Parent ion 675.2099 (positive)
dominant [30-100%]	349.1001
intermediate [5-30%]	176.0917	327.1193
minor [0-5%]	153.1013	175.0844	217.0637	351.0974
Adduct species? [2M+Na]+. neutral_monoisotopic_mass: 326.1100. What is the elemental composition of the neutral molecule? C15H19FN2O3S. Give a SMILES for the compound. C=CCN1CCC(N(C)S(=O)(=O)c2ccc(F)cc2C)C1=O. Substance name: 4-fluoro-N,2-dimethyl-N-[2-oxo-1-(prop-2-en-1-yl)pyrrolidin-3-yl]benzene-1-sulfonamide. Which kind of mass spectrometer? Bruker timsTOF Pro 2. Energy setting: 60 eV. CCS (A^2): 252.5.
